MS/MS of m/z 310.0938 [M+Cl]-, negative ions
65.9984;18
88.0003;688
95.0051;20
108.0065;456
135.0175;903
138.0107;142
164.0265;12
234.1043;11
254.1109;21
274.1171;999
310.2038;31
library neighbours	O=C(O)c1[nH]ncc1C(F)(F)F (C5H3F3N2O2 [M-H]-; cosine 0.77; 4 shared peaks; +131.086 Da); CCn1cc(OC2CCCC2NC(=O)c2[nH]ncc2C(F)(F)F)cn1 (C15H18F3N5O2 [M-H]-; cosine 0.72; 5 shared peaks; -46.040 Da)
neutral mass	275.1245
candidate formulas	C12H16F3N3O (-0.5 ppm), C10H21N5S2 (+2.0 ppm), C14H20ClF2N (-3.0 ppm), C15H15F2N3 (+3.6 ppm); 6 CHNOPSFCl formulas within 5 ppm
formula	C12H16F3N3O
smiles	C1(C(C)C)CC(NC(=O)c2[nH]ncc2C(F)(F)F)C1
instrument	Orbitrap ID-X, MSn scans merged into one pseudo-MS2
collision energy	NCE 15/20/40/60 merged
